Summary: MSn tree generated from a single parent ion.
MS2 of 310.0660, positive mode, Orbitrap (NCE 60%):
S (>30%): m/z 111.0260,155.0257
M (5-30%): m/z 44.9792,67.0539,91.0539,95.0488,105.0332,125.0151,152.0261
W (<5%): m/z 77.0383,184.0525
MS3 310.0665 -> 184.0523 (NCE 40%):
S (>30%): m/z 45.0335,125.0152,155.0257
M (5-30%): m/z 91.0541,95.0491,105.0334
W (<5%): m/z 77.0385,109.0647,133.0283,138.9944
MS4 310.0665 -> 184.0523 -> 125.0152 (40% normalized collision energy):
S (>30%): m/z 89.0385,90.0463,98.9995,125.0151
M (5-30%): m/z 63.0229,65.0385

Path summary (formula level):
C15H17ClNO2S+ -(C6H6OS)-> C9H11ClNO+ -(C2H5NO)-> C7H6Cl+
Note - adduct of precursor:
[M+H]+
What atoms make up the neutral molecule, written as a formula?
C15H16ClNO2S
Connectivity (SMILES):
COC(=O)C(NCCc1cccs1)c1ccccc1Cl
